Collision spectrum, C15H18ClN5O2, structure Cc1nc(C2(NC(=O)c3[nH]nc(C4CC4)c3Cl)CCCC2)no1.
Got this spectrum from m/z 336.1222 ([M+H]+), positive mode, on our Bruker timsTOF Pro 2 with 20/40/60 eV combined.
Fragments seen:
169.0168 100
186.0435 42
252.0903 27
109.0763 25
77.0386 23
151.0869 16
84.0808 13
336.1221 10
67.0544 5
82.0652 3
86.9996 2
105.0337 2
Collision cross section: 178.3
